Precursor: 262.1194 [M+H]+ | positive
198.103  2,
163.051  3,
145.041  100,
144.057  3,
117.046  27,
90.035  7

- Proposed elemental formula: C13H15N3O3
- formula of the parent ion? C13H16N3O3+
- Canonical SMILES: CC(C)C(NC(=O)c1cn2ccccc2n1)C(=O)O
- Which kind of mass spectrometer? Bruker timsTOF Pro 2
- Collision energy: 40 eV
- CCS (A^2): 163.3
